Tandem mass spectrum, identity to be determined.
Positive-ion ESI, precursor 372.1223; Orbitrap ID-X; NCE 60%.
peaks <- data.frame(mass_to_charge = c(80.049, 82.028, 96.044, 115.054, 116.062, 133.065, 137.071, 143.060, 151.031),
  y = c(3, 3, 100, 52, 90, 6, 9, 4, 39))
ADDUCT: [M+H]+
PRECURSOR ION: C18H19ClN5O2+
FRAGMENTS: 116.062 C9H8+, 115.054 C9H7+, 96.044 C5H6NO+
FORMULA: C18H18ClN5O2
RDBE: 12
SMILES: Cc1cc(Cn2nnc(C(=O)N3CCC3c3ccc(Cl)cc3)c2C)on1
